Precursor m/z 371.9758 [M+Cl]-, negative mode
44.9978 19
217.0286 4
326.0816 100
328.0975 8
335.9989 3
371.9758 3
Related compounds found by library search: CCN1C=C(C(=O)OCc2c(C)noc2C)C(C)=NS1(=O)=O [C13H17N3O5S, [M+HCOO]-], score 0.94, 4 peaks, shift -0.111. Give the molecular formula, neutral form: C13H12BrN3O3. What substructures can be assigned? amide, pyridine, furan, aryl bromide. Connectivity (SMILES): O=C(NCCNC(=O)c1ccc(Br)o1)c1cccnc1. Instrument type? Orbitrap ID-X. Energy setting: 15% (normalized).
